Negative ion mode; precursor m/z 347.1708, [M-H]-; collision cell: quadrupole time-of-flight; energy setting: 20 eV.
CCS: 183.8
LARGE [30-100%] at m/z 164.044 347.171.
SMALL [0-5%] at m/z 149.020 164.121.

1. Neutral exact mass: 348.1773
2. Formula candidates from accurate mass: C15H23F3N4O2 (+2.2 ppm), C17H32O3S2 (-3.5 ppm), C15H26F2N4OS (-4.2 ppm), C17H30ClFN2S (-6.2 ppm), C17H26F2O5 (+9.3 ppm); 44 CHNOPSFCl formulas within 10 ppm
3. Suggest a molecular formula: C15H23F3N4O2
4. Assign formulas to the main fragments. 164.044 C5H5F3N3-
5. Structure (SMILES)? Cn1cc(NC(=O)NCCC2CCC(C)(C)CO2)c(C(F)(F)F)n1
6. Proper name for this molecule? 1-[2-(5,5-dimethyloxan-2-yl)ethyl]-3-[1-methyl-3-(trifluoromethyl)-1H-pyrazol-4-yl]urea
